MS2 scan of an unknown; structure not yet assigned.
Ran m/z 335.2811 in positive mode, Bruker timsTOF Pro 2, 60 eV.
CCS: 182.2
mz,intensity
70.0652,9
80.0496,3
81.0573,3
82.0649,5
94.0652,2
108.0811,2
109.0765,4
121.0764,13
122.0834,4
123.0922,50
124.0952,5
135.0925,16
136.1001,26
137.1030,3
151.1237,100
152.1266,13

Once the [M+H]+ adduct is accounted for, M = 335.2811 - 1.0073 = 334.2738 Da.
Exam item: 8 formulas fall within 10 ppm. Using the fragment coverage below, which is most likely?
C19H34N4O +1.7 ppm, 87%
C16H35FN4O2 -1.7 ppm, 6%
C17H39N2O2P -3.3 ppm, 4%
C12H31FN10 +6.3 ppm, 15%
C16H38N4OS -8.4 ppm, 4%
Consensus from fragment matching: C19H34N4O (+1.7 ppm error, RDBE 5).
Interpreting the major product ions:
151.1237 C9H15N2+, loss of C10H20N2O
136.1001 C8H12N2+, loss of C11H23N2O
135.0925 C8H11N2+, loss of C11H24N2O
123.0922 C7H11N2+, loss of C12H24N2O
121.0764 C7H9N2+, loss of C12H26N2O
109.0765 C6H9N2+, loss of C13H26N2O
82.0649 C5H8N+, loss of C14H27N3O
70.0652 C4H8N+, loss of C15H27N3O
Give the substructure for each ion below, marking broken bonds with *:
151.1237 *Cc1c(CC)nn(C)c1CC
136.1001 *c1c(CC)nn(C)c1CC
135.0925 *c1c(CC)nn(C)c1CC
82.0649 *C1CCCN(*)C1
Solution: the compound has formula C19H34N4O and SMILES O=C(N)C(C)(C)CC1CCCN(Cc2c(CC)nn(C)c2CC)C1.
